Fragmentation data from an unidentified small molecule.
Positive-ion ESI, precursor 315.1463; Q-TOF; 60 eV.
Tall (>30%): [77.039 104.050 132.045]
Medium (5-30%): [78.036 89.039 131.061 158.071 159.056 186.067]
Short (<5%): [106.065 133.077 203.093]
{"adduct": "[M+H]+", "formula": "C16H18N4O3", "smiles": "Cc1cc(-n2cncn2)ccc1C(=O)NC1CCC(C(=O)O)C1", "name": "(1S,3R)-3-[2-methyl-4-(1H-1,2,4-triazol-1-yl)benzamido]cyclopentane-1-carboxylic acid"}
